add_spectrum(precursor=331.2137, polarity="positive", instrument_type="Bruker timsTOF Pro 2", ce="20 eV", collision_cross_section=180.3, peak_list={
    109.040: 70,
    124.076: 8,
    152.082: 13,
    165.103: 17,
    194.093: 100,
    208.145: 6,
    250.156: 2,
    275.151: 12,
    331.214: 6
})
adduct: [M+H]+
neutral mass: 330.2056
formula: C18H26N4O2
rdbe: 8
name: 4-(1-tert-butyl-5-methyl-1H-pyrazole-4-carbonyl)-3-(1-methyl-1H-pyrrol-2-yl)morpholine
smiles: Cc1c(C(=O)N2CCOCC2c2cccn2C)cnn1C(C)(C)C
